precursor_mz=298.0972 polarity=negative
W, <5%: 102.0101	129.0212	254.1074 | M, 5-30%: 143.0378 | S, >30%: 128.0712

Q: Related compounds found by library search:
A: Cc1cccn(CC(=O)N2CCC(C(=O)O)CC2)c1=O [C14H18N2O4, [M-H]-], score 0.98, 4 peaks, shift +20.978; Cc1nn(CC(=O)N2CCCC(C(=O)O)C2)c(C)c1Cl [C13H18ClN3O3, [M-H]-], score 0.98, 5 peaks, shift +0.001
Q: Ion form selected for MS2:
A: [M-H]-
Q: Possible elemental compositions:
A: C9H19FN3O5P (-0.5 ppm), C8H15F2N5O5 (+1.2 ppm), C13H18ClN3O3 (+2.7 ppm), C7H19ClN7O2P (+6.1 ppm), C7H16F2N7O2P (-8.8 ppm); 33 CHNOPSFCl formulas within 10 ppm
Q: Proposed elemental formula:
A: C13H18ClN3O3
Q: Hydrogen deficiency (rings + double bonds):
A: 6
Q: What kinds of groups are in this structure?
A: carboxylic acid, amide, pyrrolidine, pyrazole, aryl chloride
Q: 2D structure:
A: Cc1nn(CC(=O)N2CCC(C)(C(=O)O)C2)c(C)c1Cl
Q: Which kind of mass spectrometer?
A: Bruker timsTOF Pro 2
Q: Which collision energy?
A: 40 eV
Q: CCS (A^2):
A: 185.0
